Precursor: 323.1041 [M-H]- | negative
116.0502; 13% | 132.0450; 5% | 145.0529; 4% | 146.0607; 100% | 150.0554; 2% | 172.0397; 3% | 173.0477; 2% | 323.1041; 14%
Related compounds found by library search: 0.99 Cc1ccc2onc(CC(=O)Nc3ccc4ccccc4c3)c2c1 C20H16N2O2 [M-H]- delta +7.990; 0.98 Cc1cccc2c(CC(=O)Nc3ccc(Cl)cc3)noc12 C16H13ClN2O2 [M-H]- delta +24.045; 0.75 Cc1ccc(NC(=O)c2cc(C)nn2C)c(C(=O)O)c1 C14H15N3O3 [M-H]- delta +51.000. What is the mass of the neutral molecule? 324.1110. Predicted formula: C18H16N2O4. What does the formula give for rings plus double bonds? 12. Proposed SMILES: c1cc(NC(=O)Cc2noc3ccc(C)cc23)cc(C(=O)OC)c1. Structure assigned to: methyl 3-{[(5-methyl-1,2-benzisoxazol-3-yl)acetyl]amino}benzoate. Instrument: Orbitrap ID-X. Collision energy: 45% (normalized).
